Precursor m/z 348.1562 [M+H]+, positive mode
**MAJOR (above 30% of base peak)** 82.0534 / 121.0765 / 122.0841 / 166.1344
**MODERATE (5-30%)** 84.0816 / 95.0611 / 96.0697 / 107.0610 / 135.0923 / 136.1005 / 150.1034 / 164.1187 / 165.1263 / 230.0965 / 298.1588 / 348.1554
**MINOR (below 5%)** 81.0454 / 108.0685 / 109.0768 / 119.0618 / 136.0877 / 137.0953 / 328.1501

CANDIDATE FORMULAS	C18H17N7O (-1.5 ppm), C15H23F2N3O2S (+2.9 ppm), C9H26ClN7O3S (-4.9 ppm); 60 CHNOPSFCl formulas within 10 ppm
FORMULA	C15H23F2N3O2S
FRAGMENTS	298.1588 C14H24N3O2S+; 230.0965 C9H16N3O2S+; 166.1344 C9H16N3+; 122.0841 C7H10N2+; 121.0765 C7H9N2+; 96.0697 C5H8N2+; 84.0816 C5H10N+; 82.0534 C4H6N2+
GROUPS	sulfonamide; imidazole
SMILES	CN(CC1CCc2nccn2C1)S(=O)(=O)CC1C(C)(C)C1(F)F
INSTRUMENT	Bruker timsTOF Pro 2
COLLISION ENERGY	40 eV
CCS	175.8
